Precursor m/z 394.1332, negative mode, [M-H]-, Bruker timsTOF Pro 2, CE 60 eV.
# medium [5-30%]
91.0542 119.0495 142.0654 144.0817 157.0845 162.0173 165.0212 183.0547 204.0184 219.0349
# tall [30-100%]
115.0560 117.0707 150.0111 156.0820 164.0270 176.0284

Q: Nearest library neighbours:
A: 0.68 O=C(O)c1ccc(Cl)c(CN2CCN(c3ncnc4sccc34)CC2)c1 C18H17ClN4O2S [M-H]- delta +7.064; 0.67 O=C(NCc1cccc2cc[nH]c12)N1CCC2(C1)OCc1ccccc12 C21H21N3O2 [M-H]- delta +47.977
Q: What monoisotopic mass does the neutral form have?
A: 395.1401
Q: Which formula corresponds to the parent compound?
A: C22H22ClN3O2
Q: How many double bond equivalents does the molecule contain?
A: 13
Q: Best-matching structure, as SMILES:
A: O=C(NCCc1c[nH]c2cc(Cl)ccc12)N1CCC2(C1)OCc1ccccc12
